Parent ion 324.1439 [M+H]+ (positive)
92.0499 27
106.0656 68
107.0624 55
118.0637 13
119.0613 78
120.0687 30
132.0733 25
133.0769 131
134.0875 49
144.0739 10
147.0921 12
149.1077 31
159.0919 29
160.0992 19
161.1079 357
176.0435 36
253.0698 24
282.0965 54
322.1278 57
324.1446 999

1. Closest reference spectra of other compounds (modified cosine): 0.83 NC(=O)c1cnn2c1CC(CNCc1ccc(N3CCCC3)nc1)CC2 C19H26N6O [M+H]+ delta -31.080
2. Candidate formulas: C15H16F3N5 (+2.6 ppm), C11H23Cl2N7 (-8.0 ppm), C14H18FN5O3 (-8.5 ppm); 34 CHNOPSFCl formulas within 10 ppm
3. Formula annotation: C15H16F3N5
4. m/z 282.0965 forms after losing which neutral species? C3H6
5. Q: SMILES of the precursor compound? FC(F)(F)c1ccnc(NCc2ccc(N3CCCC3)nc2)n1
6. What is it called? N-{[6-(pyrrolidin-1-yl)pyridin-3-yl]methyl}-4-(trifluoromethyl)pyrimidin-2-amine
7. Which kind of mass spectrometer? Bruker timsTOF Pro 2
8. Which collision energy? stepped 20/40/60 eV
